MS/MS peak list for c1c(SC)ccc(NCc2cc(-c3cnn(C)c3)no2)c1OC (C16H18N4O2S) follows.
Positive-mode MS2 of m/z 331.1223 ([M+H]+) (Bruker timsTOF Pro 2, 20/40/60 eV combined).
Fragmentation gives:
w [0-5%]: 93.058 [C6H7N+],111.014,116.050 [C8H6N+],156.029,159.092 [C10H11N2+],166.032 [C8H8NOS+]
m [5-30%]: 120.056 [C6H6N3+],126.037 [C6H8NS+],139.009,148.051 [C7H6N3O+],167.041,171.053 [C10H7N2O+],182.063 [C9H12NOS+],284.127 [C15H16N4O2+]
s [30-100%]: 154.033 [C7H8NOS+],169.056
CCS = 185.8
